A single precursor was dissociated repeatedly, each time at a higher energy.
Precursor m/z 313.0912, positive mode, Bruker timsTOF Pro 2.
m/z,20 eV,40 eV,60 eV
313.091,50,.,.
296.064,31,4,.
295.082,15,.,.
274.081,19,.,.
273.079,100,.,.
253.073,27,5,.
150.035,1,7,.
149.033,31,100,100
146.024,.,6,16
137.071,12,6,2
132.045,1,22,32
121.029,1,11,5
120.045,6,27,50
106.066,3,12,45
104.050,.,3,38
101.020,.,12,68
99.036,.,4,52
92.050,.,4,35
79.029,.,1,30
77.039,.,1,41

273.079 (C13H10FN4O2+) rules the low-energy spectrum, and 149.033 (C5H4F3N2+) rules the high-energy one.
Precursor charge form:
[M+H]+
Which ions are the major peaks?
296.064 C13H9F3N3O2+; 295.082 C13H10F3N4O+; 273.079 C13H10FN4O2+; 253.073 C13H9N4O2+; 149.033 C5H4F3N2+; 146.024 C8H4NO2+; 137.071 C7H9N2O+; 120.045 C7H6NO+
Elemental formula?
C13H11F3N4O2
Any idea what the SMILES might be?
C(N)(=O)c1ccc(NC(=O)Cn2ccc(C(F)(F)F)n2)cc1
Compound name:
4-{2-[3-(trifluoromethyl)-1H-pyrazol-1-yl]acetamido}benzamide
